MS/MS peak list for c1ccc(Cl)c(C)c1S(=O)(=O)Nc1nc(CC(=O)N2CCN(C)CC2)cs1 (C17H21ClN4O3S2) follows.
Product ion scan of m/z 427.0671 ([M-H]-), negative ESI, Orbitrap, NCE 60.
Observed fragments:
strong (>30%): 125.0160 137.9891 188.9780
weak (<5%): 57.9753 141.0111
